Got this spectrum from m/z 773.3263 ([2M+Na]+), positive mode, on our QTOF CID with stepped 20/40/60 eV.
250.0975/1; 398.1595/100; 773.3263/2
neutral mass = 375.1695
formula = C21H21N5O2
fragments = 398.1595 C21H21N5NaO2+
smiles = Cc1cc(CN(C)C(=O)c2cc(-c3ccccc3)nc3c2c(C)nn3C)no1
name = N,1,3-trimethyl-N-[(5-methyl-1,2-oxazol-3-yl)methyl]-6-phenyl-1H-pyrazolo[3,4-b]pyridine-4-carboxamide
